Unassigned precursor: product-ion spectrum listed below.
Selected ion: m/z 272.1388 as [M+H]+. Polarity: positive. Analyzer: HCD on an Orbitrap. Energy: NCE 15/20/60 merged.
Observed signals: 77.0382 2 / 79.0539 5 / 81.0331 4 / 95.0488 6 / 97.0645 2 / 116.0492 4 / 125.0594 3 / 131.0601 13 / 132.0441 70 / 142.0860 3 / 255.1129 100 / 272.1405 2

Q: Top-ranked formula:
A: C15H17N3O2
Q: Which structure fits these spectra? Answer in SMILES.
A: NCc1ccc(-c2noc(C3CC4CCC3O4)n2)cc1
Q: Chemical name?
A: 1-[4-(5-{7-oxabicyclo[2.2.1]heptan-2-yl}-1,2,4-oxadiazol-3-yl)phenyl]methanamine
